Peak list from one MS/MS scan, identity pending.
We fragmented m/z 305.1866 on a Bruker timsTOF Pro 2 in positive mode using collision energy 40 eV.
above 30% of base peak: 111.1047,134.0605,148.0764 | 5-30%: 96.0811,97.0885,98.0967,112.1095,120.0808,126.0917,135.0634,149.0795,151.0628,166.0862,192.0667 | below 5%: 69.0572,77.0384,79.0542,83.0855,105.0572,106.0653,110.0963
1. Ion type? [M+H]+
2. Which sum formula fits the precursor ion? C17H25N2O3+
3. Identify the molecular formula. C17H24N2O3
4. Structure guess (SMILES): CC1CCN(C(=O)COC(=O)c2ccc(N(C)C)cc2)CC1
